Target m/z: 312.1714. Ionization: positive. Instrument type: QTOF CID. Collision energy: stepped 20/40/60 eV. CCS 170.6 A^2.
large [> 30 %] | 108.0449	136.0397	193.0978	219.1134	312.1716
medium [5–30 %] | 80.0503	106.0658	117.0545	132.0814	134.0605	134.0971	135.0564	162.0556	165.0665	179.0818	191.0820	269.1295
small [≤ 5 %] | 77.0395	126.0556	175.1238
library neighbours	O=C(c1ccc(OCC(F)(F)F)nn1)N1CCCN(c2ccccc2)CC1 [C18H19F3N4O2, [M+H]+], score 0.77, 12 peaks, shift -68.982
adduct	[M+H]+
neutral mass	311.1634
formula	C18H21N3O2
fragments	219.1134 C12H15N2O2+; 193.0978 C10H13N2O2+; 165.0665 C8H9N2O2+; 136.0397 C7H6NO2+; 108.0449 C6H6NO+
groups	amide, aniline nitrogen, benzene ring, pyridine
name	4-methyl-6-(4-phenyl-1,4-diazepane-1-carbonyl)pyridin-2-ol
smiles	Cc1cc(O)nc(C(=O)N2CCCN(c3ccccc3)CC2)c1
